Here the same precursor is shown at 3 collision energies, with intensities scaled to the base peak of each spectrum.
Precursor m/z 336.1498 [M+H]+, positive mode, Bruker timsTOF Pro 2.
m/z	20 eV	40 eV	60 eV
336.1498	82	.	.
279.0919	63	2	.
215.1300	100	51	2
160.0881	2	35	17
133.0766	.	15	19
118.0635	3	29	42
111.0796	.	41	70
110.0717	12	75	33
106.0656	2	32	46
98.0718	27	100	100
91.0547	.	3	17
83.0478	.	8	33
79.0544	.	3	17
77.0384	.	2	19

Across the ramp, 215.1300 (C12H15N4+) is the base peak at the low end and 98.0718 (C4H8N3+) at the high end.
FRAGMENTS	279.0919 C12H15N4O2S+, 215.1300 C12H15N4+, 118.0635 C8H8N+, 110.0717 C5H8N3+, 106.0656 C7H8N+, 98.0718 C4H8N3+, 91.0547 C7H7+, 77.0384 C6H5+
FORMULA	C15H21N5O2S
SMILES	CCc1nc(CNc2cccc(S(=O)(=O)NC3CC3)c2C)n[nH]1
